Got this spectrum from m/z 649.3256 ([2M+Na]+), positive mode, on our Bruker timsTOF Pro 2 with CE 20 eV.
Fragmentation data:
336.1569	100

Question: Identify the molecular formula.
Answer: C19H23NO3
Question: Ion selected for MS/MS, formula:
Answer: C38H46N2NaO6+
Question: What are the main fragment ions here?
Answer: 336.1569 C19H23NNaO3+
